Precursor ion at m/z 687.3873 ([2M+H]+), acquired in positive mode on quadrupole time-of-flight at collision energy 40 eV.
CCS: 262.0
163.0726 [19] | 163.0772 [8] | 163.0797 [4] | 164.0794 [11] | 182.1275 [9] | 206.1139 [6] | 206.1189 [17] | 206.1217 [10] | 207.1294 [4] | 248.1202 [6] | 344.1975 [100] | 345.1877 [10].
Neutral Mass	343.1896
Formula	C19H25N3O3
Smiles	Cc1n[nH]c(C)c1C1COCCN1C(=O)c1ccc(C(C)C)cc1O
